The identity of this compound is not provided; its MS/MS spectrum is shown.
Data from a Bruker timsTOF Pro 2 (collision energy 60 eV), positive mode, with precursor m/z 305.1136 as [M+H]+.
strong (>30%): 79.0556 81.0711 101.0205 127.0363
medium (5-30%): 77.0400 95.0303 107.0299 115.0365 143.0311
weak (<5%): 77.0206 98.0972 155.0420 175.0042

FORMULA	C13H18F2N2O2S
NAME	N-(4-aminocyclohexyl)-2,5-difluoro-4-methylbenzene-1-sulfonamide
SMILES	Cc1cc(F)c(S(=O)(=O)NC2CCC(N)CC2)cc1F
